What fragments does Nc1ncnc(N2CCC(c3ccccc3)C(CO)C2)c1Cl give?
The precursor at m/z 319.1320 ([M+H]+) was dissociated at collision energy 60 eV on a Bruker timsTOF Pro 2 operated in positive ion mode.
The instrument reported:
strong (>30%): 157.0289 [C5H6ClN4+]
medium (5-30%): 115.0551 [C9H7+] 91.0555 [C7H7+] 144.0208 100.9913 130.0175 [C4H5ClN3+] 129.0097 128.0627 [C10H8+] 145.0281 [C4H6ClN4+] 129.0706 [C10H9+] 117.0711 [C9H9+] 112.9908 [C4H2ClN2+]
